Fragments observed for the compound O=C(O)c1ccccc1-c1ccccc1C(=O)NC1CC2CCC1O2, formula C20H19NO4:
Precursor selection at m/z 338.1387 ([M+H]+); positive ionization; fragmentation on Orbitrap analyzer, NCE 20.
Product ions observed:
high, >30%: 320.128 [C20H18NO3+] 181.065 [C13H9O+] | mid, 5-30%: 225.055 [C14H9O3+] | low, <5%: 114.091 [C6H12NO+] 97.065 [C6H9O+] 79.054 [C6H7+]
